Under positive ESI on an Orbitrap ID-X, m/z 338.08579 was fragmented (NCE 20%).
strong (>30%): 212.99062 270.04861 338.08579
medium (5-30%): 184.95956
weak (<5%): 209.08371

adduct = [M+H]+
formula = C15H20BrN3O
fragments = 270.04861 C12H17BrNO+, 212.99062 C9H10BrO+, 184.95956 C7H6BrO+
groups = secondary amine, benzene ring, imidazole, aryl bromide
name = N-(3-bromo-4-ethoxybenzyl)-3-(1H-imidazol-1-yl)propan-1-amine
smiles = CCOc1ccc(CNCCCn2ccnc2)cc1Br
